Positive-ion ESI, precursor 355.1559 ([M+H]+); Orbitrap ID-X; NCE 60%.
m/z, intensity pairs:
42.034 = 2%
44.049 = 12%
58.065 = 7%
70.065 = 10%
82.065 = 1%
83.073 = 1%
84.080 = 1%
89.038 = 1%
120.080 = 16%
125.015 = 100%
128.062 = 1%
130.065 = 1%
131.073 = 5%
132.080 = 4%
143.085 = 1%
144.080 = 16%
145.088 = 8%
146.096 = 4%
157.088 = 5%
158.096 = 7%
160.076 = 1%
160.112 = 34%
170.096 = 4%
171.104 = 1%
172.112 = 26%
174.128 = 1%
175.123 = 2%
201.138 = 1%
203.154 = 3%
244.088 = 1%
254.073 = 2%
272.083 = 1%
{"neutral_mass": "354.1499", "precursor_ion": "C21H24ClN2O+", "fragments": "172.112 C12H14N+; 160.112 C11H14N+; 144.080 C10H10N+; 125.015 C7H6Cl+; 120.080 C8H10N+", "diagnostic_ions": "125.015 = chlorobenzyl", "formula": "C21H23ClN2O", "rdbe": "11", "groups": "amide, tertiary amine, benzene ring, piperidine, aryl chloride", "smiles": "Cc1ccc2c(c1)C1CN(C)CCC1N2C(=O)Cc1ccc(Cl)cc1"}
